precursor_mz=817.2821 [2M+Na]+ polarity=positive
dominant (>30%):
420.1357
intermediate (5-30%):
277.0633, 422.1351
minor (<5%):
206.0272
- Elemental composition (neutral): C21H23N3O3S
- Rings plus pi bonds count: 12
- Output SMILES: Cc1ccc(C)c(NC(=O)CN(C)C(=O)CN2C(=O)CSc3ccccc32)c1
- What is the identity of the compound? N-(2,5-dimethylphenyl)-2-[N-methyl-2-(3-oxo-3,4-dihydro-2H-1,4-benzothiazin-4-yl)acetamido]acetamide
- MS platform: Bruker timsTOF Pro 2
- Collision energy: 40 eV
- Collision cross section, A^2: 274.3
